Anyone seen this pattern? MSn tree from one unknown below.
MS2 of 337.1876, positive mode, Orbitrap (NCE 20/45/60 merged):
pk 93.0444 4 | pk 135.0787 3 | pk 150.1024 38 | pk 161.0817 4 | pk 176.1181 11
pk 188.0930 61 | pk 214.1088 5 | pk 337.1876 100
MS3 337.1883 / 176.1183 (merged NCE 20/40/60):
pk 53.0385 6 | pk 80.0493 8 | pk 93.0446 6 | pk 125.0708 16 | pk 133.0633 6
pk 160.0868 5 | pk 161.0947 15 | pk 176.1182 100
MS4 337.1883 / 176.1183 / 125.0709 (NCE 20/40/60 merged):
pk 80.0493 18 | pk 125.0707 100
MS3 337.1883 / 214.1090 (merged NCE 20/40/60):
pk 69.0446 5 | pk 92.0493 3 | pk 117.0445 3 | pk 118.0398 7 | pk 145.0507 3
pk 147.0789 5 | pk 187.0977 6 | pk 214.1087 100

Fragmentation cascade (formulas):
C17H21N8+, minus C7H7N5 gives C10H14N3+
C17H21N8+, minus C6H9N3 gives C11H12N5+
- Identify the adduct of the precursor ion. [M+H]+
- Determine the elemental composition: C17H20N8
- Write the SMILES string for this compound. C1CN(c2ncc(CC)cn2)CCN1c1cc(-n2cccn2)ncn1
